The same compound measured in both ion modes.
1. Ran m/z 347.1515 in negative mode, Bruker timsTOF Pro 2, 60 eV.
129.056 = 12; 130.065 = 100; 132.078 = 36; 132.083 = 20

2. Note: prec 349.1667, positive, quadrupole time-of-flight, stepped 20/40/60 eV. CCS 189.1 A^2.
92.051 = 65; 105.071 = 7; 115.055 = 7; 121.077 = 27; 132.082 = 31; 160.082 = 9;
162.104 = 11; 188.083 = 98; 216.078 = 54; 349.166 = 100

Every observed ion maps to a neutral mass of 348.1588 from 347.1515 as [M-H]-, 348.1594 from 349.1667 as [M+H]+.
Molecular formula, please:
C20H20N4O2
Q: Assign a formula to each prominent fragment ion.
from the [M+H]+ precursor, 216.078 C11H10N3O2+; 188.083 C10H10N3O+; 132.082 C9H10N+; 121.077 C7H9N2+; 92.051 C6H6N+
Write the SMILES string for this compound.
N#CCCN(Cc1ccccn1)C(=O)C(=O)Nc1ccc2c(c1)CCC2
Assigned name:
N'-(2-cyanoethyl)-N-(2,3-dihydro-1H-inden-5-yl)-N'-[(pyridin-2-yl)methyl]ethanediamide
